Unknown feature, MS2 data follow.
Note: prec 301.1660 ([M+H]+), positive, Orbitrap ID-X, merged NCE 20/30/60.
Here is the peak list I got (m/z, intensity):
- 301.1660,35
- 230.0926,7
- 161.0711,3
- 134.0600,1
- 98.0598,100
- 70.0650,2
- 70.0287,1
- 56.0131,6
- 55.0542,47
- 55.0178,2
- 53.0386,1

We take [M+H]+, so the intact neutral weighs 301.1660 - 1.0073 = 300.1587 Da.
How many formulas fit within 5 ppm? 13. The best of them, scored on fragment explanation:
C16H20N4O2 +0.3 ppm, 100%
C11H21ClN8 +3.2 ppm, 36%
C13H21FN4O3 -3.5 ppm, 94%
C11H20F4N4O +4.7 ppm, 93%
C16H20N4O2 (+0.3 ppm, RDBE 9) gives the best fit to the product ions.
Proposed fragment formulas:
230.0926 C12H12N3O2+, loss of pyrrolidine (C4H9N)
161.0711 C9H9N2O+, loss of C7H12N2O
98.0598 C5H8NO+, loss of C11H13N3O
56.0131 C2H2NO+, loss of C14H19N3O
55.0542 C4H7+, loss of C12H14N4O2
Parts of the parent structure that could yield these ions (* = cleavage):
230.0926 *C(=O)N1CCN(c2nc3ccccc3o2)CC1
98.0598 *C(=O)N1CCCC1
55.0542 *CCCC*
Annotation: O=C(N1CCCC1)N1CCN(c2nc3ccccc3o2)CC1, C16H20N4O2
